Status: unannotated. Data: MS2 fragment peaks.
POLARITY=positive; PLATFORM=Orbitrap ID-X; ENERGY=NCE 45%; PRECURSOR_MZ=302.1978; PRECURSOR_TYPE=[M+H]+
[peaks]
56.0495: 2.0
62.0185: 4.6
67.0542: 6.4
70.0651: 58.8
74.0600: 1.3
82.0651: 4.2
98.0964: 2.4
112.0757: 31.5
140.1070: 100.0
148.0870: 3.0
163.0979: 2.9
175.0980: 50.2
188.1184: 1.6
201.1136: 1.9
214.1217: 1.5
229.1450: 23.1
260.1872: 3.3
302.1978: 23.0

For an [M+H]+ ion, the uncharged species has mass 302.1978 - 1.0073 = 301.1905 Da.
Exam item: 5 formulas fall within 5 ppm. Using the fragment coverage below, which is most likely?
C8H25ClFN9 -0.1 ppm, 0%
C16H23N5O +0.9 ppm, 98%
C16H31NS2 +2.4 ppm, 26%
C13H24FN5O2 -2.9 ppm, 70%
C14H28N3O2P -4.6 ppm, 69%
Top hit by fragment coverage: C16H23N5O [+0.9 ppm, RDBE 8]
The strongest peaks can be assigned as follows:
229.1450 C13H17N4+, loss of C3H7NO
175.0980 C9H11N4+, loss of C7H13NO
140.1070 C8H14NO+, loss of C8H10N4
112.0757 C6H10NO+, loss of C10H14N4
82.0651 C5H8N+, loss of C11H16N4O
70.0651 C4H8N+, loss of C12H16N4O
67.0542 C5H7+, loss of C11H17N5O
Structural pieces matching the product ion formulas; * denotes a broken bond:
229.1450 *C1CCN(c2cc(C)nc3cc(C)nn23)CC1
140.1070 *CCC(CC*)N(C)C(C)=O
82.0651 *C1CCN(*)CC1
Note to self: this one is CC(=O)N(C)C1CCN(c2cc(C)nc3cc(C)nn23)CC1, C16H23N5O.
